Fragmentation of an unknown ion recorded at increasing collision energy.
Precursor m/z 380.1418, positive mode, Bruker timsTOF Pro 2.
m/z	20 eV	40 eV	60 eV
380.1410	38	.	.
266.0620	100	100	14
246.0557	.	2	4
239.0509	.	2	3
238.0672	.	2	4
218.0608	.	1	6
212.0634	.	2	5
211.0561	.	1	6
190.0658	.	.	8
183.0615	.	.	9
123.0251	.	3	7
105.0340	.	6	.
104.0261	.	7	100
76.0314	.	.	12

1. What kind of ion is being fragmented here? [M+H]+
2. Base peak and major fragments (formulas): 266.0620 C16H9FNO2+
3. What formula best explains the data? C21H18FN3O3
4. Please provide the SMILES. c1ccc(-c2cnc(-c3ccccc3C(=O)N3CCNC(=O)CC3)o2)c(F)c1
